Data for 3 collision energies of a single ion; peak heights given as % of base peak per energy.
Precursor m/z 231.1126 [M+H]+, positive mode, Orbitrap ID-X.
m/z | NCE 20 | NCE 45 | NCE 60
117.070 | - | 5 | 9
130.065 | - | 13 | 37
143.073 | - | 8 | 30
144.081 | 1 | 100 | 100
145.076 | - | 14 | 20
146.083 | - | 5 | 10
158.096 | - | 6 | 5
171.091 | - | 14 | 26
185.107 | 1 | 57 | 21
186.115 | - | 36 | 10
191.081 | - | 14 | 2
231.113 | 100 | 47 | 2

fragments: 186.115 C12H14N2+; 185.107 C12H13N2+; 171.091 C11H11N2+
formula: C13H14N2O2
smiles: C(C(=O)O)c1ccc(-n2nc(C)cc2C)cc1
